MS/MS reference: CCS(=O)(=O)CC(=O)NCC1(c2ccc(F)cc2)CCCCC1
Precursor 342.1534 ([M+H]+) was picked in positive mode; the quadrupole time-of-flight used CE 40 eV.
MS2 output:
BIG PEAKS, 30-100%: m/z 109.046 [C7H6F+]
MID-SIZE PEAKS, 5-30%: m/z 95.087 [C7H11+]	123.062 [C8H8F+]
SMALL PEAKS, 0-5%: m/z 83.030	135.012 [C4H7O3S+]	135.062 [C9H8F+]
Collision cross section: 179.3
